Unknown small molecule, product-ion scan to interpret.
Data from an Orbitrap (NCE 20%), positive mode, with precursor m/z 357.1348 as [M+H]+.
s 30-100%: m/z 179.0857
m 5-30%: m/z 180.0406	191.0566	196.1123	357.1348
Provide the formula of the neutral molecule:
C21H16N4O2
Deduced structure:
O=C(c1ccc2[nH]c(=O)[nH]c2n1)N1Cc2ccccc2-c2ccccc2C1
